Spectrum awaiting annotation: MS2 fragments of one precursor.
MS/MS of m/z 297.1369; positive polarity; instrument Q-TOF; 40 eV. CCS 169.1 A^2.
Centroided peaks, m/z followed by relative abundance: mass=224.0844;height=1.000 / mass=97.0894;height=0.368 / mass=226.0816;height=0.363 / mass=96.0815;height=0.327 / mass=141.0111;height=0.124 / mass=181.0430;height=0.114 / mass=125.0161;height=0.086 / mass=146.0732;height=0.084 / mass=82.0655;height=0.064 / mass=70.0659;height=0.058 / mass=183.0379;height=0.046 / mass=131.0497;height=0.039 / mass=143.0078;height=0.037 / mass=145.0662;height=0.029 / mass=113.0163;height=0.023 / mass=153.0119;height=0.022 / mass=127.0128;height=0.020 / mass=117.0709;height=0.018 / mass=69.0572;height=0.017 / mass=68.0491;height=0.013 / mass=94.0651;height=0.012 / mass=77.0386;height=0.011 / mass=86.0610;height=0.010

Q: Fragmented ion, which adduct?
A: [M+H]+
Q: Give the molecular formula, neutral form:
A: C15H21ClN2O2
Q: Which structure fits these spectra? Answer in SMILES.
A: CNC(=O)CCN1CCC(Oc2ccccc2Cl)CC1
